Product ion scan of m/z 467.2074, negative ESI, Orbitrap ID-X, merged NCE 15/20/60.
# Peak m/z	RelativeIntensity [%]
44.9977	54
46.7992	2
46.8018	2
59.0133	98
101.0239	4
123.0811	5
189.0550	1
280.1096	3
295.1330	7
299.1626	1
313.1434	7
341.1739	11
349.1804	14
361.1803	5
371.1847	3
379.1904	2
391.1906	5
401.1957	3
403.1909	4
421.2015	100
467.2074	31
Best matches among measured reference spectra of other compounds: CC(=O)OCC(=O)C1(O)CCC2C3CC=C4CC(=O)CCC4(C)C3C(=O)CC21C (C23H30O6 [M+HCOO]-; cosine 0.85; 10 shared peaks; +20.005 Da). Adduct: [M+HCOO]-. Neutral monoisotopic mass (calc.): 422.2105. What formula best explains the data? C23H31FO6. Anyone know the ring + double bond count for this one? 8.
